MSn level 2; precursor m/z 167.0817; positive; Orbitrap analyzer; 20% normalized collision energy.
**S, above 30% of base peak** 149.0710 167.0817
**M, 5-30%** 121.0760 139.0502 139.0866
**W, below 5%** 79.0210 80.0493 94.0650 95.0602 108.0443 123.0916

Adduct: [M+H]+
Precursor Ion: C8H11N2O2+
Neutral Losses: H2O (water) to 149.0710; CO (carbon monoxide) to 139.0866; C2H4 (ethylene) to 139.0502; CH2O2 (formic acid (or H2O + CO)) to 121.0760
Formula: C8H10N2O2
Smiles: Cn1cc(C(=O)O)c(C2CC2)n1
